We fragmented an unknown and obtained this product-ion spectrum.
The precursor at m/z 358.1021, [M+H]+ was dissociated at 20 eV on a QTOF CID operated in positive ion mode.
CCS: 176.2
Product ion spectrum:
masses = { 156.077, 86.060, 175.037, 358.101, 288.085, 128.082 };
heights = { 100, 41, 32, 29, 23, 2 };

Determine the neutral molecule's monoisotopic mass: 357.0936. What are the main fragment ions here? 288.085 C13H13F3NO3+; 175.037 C8H6F3O+; 156.077 C6H10N3O2+; 86.060 C4H8NO+. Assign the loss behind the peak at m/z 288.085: C2H2N2O. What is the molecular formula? C15H14F3N3O4. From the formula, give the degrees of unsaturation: 9. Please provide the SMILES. O=C(Cc1cccc(OC(F)(F)F)c1)N1CCOCC1c1ncon1.
